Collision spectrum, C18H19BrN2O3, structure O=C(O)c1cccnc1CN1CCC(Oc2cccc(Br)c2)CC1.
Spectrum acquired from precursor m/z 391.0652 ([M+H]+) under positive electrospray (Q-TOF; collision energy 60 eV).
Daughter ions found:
strong (>30%): 136.0399 93.0576 108.0449 146.0732 92.0497 80.0496 131.0496 96.0809 82.0655 163.0510
medium (5-30%): 84.0809 147.0561 68.0494 120.0451 121.0768 145.0657 104.0621 83.0728 165.0670 130.0653
